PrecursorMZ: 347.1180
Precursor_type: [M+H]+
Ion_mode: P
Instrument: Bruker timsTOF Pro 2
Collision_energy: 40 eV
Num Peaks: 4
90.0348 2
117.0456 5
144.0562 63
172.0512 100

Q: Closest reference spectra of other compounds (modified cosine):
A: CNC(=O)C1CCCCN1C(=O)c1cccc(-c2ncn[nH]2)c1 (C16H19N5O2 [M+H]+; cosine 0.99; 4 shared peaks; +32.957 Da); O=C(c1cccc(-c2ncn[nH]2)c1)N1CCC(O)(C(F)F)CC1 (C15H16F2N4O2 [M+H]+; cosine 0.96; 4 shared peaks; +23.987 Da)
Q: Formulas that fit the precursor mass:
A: C17H24Cl2O3 (+1.4 ppm), C16H18N4O3S (+2.2 ppm), C13H22ClF3N2OS (+4.0 ppm), C11H24FN2O5PS (-5.9 ppm), C12H24ClFN2O4S (-6.4 ppm); 91 CHNOPSFCl formulas within 10 ppm
Q: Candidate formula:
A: C16H18N4O3S
Q: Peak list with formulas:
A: 172.0512 C9H6N3O+; 144.0562 C8H6N3+
Q: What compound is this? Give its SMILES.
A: CCOC(=O)C1CSCCN1C(=O)c1cccc(-c2ncn[nH]2)c1
